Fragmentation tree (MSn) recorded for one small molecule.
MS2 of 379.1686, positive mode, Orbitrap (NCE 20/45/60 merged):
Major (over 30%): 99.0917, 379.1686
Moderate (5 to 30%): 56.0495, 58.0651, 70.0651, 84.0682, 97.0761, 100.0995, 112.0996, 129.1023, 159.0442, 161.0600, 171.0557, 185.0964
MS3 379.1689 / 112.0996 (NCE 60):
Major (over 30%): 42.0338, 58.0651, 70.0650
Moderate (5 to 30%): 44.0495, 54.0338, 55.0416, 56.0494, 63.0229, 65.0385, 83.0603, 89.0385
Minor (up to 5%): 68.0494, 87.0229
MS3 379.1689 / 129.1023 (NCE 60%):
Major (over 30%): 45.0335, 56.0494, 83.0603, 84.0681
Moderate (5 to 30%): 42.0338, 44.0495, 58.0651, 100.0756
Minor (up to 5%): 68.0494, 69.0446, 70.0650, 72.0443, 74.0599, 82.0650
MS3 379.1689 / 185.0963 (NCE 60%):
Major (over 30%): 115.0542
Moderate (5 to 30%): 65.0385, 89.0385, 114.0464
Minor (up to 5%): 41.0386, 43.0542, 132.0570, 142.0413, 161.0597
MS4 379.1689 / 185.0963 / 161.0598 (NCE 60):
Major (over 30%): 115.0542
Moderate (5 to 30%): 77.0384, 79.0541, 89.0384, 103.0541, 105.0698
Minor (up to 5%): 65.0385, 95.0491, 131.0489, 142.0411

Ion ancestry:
C19H27N2O4S+, minus C13H15O4S gives C6H12N2+
C19H27N2O4S+, minus C13H14O3S gives C6H13N2O+
C19H27N2O4S+, minus C6H14N2O3S gives C13H13O+
ADDUCT: [M+H]+
FORMULA: C19H26N2O4S
SMILES: CCCOc1ccc2cc(S(=O)(=O)N3CCN(CCO)CC3)ccc2c1
